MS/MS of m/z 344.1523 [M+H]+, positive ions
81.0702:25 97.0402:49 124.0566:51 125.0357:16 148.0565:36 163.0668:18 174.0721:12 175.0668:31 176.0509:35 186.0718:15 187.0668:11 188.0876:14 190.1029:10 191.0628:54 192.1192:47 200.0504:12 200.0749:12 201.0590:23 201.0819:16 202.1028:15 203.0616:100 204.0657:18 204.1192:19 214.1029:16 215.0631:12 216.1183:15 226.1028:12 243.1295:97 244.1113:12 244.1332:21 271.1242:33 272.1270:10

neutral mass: 343.1445
candidate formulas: C17H18FN5O2 (+1.7 ppm), C13H23F2NO7 (+2.2 ppm), C12H18F5N5O (+5.5 ppm), C12H21N7O3S (+6.9 ppm), C12H25NO10 (-8.2 ppm); 49 CHNOPSFCl formulas within 10 ppm
formula: C17H18FN5O2
rdbe: 11
groups: amide, benzene ring, aryl fluoride
smiles: NC(=O)Cn1cc(C(=O)N2CC3(CCCC3)c3c(F)cccc32)nn1
instrument: Bruker timsTOF Pro 2
collision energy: 40 eV
ccs: 179.7
